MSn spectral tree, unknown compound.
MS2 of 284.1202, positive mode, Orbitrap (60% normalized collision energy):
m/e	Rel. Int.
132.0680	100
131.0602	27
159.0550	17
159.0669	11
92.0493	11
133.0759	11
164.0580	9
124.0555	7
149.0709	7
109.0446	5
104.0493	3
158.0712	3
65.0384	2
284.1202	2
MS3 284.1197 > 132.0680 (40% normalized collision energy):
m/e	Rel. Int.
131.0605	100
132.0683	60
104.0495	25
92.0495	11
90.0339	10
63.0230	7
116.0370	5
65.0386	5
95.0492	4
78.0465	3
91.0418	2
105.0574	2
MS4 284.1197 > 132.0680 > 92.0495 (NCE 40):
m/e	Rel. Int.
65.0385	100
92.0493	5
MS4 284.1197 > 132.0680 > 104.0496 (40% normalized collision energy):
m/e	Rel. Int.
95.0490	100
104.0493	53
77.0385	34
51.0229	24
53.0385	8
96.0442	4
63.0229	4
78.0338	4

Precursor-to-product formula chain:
C16H15FN3O+ -(C8H7FNO)-> C8H8N2+ -(C2H2N)-> C6H6N+
C16H15FN3O+ -(C8H7FNO)-> C8H8N2+ -(CH2N)-> C7H6N+
ADDUCT: [M+H]+
FORMULA: C16H14FN3O
SMILES: Cc1ccc(F)cc1NC(=O)c1ccc2c(c1)ncn2C
